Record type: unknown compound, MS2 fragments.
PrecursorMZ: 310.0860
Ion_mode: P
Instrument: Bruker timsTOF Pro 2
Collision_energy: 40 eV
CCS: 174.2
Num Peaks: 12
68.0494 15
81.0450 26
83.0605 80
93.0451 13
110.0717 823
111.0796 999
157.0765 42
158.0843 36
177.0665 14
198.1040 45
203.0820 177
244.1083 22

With [M+H]+ as the ion type, we get M = 310.0860 - 1.0073 = 309.0787.
57 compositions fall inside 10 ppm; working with C13H15N3O4S (+1.3 ppm; RDBE 8).
The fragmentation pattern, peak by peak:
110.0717 C5H8N3+, loss of C8H8O4S
83.0605 C4H7N2+, loss of C9H9NO4S
Give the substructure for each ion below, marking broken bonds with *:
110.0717 *Nc1cc(C)n(C)n1
So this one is 2-{4-[(1,5-dimethyl-1H-pyrazol-3-yl)sulfamoyl]phenyl}acetic acid, C13H15N3O4S, with SMILES Cc1cc(NS(=O)(=O)c2ccc(CC(=O)O)cc2)nn1C.
